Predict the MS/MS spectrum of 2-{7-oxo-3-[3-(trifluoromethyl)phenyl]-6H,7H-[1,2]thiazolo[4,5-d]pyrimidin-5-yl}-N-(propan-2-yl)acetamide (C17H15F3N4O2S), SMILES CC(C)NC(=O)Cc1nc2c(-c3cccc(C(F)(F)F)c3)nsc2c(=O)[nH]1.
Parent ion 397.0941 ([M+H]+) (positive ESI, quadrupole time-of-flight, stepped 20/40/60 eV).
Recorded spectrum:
s [>30%] at m/z 281.0009 [C12H4F3N2OS+]; 310.0270 [C13H7F3N3OS+]; 317.0316; 397.0952 [C17H16F3N4O2S+].
m [5-30%] at m/z 269.0006; 295.0256; 318.0241; 338.0222 [C14H7F3N3O2S+].
CCS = 187.4
